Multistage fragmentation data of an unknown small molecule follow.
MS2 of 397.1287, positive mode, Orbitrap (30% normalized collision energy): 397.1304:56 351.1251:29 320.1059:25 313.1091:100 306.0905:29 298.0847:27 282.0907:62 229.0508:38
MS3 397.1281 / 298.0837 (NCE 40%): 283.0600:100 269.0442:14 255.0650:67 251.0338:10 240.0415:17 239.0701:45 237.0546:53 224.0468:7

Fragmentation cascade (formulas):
C22H21O7+, minus C5H7O2 gives C17H14O5+
Identify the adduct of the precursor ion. [M+H-H2O]+. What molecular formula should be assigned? C22H22O8. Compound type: Lignans, neolignans and related compounds > Lignan lactones > Podophyllotoxins. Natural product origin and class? Shikimates and Phenylpropanoids; Lignans. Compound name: (-)-epipodophyllotoxin. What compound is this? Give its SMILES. COc1cc(C2c3cc4c(cc3C(O)C3COC(=O)C23)OCO4)cc(OC)c1OC. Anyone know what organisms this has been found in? Sinopodophyllum hexandrum, Podophyllum peltatum, Dysosma pleiantha, Linum flavum and 35 more.
